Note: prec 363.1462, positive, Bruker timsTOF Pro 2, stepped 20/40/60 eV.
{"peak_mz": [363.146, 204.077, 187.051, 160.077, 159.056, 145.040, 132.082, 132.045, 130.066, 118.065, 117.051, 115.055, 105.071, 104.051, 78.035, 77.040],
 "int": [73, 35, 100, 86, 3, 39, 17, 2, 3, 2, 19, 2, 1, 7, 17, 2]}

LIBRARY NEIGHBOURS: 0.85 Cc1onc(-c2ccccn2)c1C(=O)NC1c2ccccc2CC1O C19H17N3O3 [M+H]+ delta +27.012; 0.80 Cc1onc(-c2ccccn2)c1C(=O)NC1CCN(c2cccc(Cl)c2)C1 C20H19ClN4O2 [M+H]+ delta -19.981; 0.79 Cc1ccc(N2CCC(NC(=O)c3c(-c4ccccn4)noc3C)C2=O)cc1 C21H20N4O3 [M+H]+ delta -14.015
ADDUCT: [M+H]+
NEUTRAL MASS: 362.1379
FORMULA: C20H18N4O3
RDBE: 14
SMILES: c1(-c2noc(C)c2C(=O)NC2CC(=O)N(c3ccccc3)C2)ccccn1
